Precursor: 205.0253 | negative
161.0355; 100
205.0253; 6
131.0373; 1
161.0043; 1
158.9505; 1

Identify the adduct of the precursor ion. [M-H]-
Determine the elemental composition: C9H6N2O4
Which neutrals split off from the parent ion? CO2 (carbon dioxide) to 161.0355
Can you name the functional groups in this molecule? carboxylic acid; nitro; benzene ring; indole
Give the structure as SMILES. O=C(O)c1cc2cccc([N+](=O)[O-])c2[nH]1
Name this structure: 7-Nitroindole-2-carboxylic acid
Instrument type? Orbitrap ID-X
Collision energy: NCE 15
